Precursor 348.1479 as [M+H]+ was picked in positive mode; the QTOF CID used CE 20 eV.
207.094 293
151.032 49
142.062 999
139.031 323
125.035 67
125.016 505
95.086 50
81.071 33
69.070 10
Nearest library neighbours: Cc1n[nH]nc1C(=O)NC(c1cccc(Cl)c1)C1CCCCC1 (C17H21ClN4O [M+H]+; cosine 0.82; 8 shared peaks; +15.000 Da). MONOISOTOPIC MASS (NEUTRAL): 347.1401. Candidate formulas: C18H22ClN3O2 (+1.6 ppm), C10H26ClN5O4S (+3.5 ppm), C13H23Cl2N7 (+4.1 ppm), C13H24F3NO4S (+8.1 ppm), C23H22ClN (-9.9 ppm); 64 CHNOPSFCl formulas within 10 ppm. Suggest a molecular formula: C18H22ClN3O2. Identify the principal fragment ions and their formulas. 207.094 C13H16Cl+, 151.032 C9H8Cl+, 142.062 C5H8N3O2+, 139.031 C8H8Cl+, 125.035 C5H5N2O2+, 125.016 C7H6Cl+, 95.086 C7H11+, 81.071 C6H9+. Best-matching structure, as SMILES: Cc1nnc(CC(=O)NC(c2cccc(Cl)c2)C2CCCCC2)o1.
